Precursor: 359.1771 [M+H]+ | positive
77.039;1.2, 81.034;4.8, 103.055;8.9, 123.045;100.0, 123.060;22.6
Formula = C20H23FN2O3
Fragments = 123.060 C8H8F+, 123.045 C7H7O2+, 103.055 C8H7+
Name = 1-[4-(2,5-dimethylfuran-3-carbonyl)piperazin-1-yl]-2-(2-fluorophenyl)propan-1-one
Smiles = Cc1cc(C(=O)N2CCN(C(=O)C(C)c3ccccc3F)CC2)c(C)o1
Instrument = Bruker timsTOF Pro 2
Collision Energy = 40 eV
Ccs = 186.1
